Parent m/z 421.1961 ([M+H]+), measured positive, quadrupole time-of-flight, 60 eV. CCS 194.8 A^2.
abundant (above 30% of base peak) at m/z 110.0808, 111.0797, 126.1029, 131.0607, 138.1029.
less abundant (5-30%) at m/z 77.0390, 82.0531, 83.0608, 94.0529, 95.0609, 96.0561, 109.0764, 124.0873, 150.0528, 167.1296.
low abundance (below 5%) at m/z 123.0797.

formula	C20H23F3N6O
smiles	CN(C)c1ncc(CN2CCC(c3nc(-c4ccccc4)no3)(C(F)(F)F)C2)n1C
